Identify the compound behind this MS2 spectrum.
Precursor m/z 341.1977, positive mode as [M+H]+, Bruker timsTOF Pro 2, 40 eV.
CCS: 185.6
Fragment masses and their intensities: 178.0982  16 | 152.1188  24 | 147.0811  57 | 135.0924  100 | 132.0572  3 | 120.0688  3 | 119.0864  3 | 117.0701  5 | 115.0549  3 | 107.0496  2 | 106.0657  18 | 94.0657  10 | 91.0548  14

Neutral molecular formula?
C19H24N4O2
What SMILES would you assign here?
COc1cccc2c1CCC2NC(=O)NCc1cccc(N(C)C)n1
